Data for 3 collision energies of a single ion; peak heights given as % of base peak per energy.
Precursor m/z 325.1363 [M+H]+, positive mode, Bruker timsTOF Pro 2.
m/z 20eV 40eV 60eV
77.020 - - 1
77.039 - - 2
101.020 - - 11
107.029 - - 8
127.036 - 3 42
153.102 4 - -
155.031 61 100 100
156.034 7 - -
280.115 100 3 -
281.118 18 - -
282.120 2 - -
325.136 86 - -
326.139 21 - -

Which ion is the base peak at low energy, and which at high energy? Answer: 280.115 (C15H16F2NO2+) and 155.031 (C8H5F2O+), respectively.
{"fragments": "280.115 C15H16F2NO2+, 155.031 C8H5F2O+, 127.036 C7H5F2+", "formula": "C16H18F2N2O3", "smiles": "Cc1cc(F)c(C(=O)N2CC3COCCC3(C(N)=O)C2)c(F)c1"}
